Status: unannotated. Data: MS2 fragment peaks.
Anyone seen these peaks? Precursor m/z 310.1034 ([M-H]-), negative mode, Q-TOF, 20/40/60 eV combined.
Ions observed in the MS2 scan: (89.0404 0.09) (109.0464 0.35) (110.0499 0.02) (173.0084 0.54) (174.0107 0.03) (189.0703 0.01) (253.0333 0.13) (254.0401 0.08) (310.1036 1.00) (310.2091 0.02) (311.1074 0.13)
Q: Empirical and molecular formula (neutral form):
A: C14H18FN3O2S
Q: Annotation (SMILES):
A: Cc1c(F)cccc1S(=O)(=O)Nc1cnn(C(C)(C)C)c1
